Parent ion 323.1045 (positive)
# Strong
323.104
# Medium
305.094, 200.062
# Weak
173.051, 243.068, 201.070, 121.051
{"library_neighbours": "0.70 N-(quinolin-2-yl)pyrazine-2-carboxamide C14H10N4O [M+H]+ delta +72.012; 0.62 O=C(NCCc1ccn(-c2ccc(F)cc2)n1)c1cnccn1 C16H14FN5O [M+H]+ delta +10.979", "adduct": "[M+H]+", "candidate_formulas": "C16H11FN6O (-1.9 ppm), C18H14F4O (-2.7 ppm), C13H20FO6P (-2.9 ppm), C13H17F3N2O2S (+2.9 ppm), C11H20ClN4O3P (+3.3 ppm); 36 CHNOPSFCl formulas within 5 ppm", "formula": "C16H11FN6O", "rdbe": "14", "smiles": "O=C(NNc1nc2cc(F)ccc2n2cccc12)c1cnccn1", "instrument": "Orbitrap ID-X", "collision_energy": "20% (normalized)"}
